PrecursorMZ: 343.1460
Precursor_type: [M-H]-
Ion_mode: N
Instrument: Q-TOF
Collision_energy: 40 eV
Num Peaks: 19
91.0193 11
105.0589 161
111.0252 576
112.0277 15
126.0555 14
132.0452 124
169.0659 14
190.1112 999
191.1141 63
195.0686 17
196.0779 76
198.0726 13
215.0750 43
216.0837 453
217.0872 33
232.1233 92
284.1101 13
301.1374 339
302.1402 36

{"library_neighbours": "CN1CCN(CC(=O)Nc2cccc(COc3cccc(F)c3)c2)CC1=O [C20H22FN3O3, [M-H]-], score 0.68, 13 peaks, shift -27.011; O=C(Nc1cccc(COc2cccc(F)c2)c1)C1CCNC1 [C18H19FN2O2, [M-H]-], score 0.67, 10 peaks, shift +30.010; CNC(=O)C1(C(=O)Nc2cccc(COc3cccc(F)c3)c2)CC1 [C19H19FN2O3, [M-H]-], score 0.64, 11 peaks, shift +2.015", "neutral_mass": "344.1536", "candidate_formulas": "C19H21FN2O3 (-1.0 ppm), C13H29ClN2O4S (-1.1 ppm), C11H28N4O4S2 (-5.6 ppm), C14H27ClF2N2OS (+9.3 ppm), C27H20 (-9.4 ppm); 63 CHNOPSFCl formulas within 10 ppm", "formula": "C19H21FN2O3", "fragments": "216.0837 C13H11FNO-; 190.1112 C11H14N2O-; 111.0252 C6H4FO-", "name": "2-acetamido-N-{3-[(3-fluorophenoxy)methyl]phenyl}-2-methylpropanamide", "smiles": "CC(=O)NC(C)(C)C(=O)Nc1cccc(COc2cccc(F)c2)c1"}
